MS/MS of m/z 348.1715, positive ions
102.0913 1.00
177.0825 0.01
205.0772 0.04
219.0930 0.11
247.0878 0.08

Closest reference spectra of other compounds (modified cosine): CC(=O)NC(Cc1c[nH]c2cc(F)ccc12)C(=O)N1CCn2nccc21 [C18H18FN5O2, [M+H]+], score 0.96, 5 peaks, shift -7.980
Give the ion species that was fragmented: [M+H]+
Candidate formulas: C18H22FN3O3 (-0.9 ppm), C15H26ClF4NO (+0.9 ppm), C21H21N3O2 (+2.4 ppm), C13H25F4N3OS (-3.5 ppm), C11H27F2N5OS2 (+4.9 ppm); 26 CHNOPSFCl formulas within 5 ppm
Best-fit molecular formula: C18H22FN3O3
Structure, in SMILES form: CC(=O)NC(Cc1c[nH]c2cc(F)ccc12)C(=O)N1CCC(CO)C1
Which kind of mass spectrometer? Orbitrap ID-X
Collision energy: 20% (normalized)
